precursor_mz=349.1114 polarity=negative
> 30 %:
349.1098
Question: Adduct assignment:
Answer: [M-H]-
Question: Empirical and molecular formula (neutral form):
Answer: C18H22O5S
Question: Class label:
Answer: Steroids and steroid derivatives / Sulfated steroids
Question: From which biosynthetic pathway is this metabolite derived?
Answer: Terpenoids / Steroids / Estrane steroids
Question: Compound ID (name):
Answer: Estrone sulfate
Question: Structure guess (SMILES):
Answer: CC12CCC3c4ccc(OS(=O)(=O)O)cc4CCC3C1CCC2=O
Question: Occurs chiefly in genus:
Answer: Homo
Question: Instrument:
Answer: Orbitrap ID-X
Question: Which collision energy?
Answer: NCE 20%
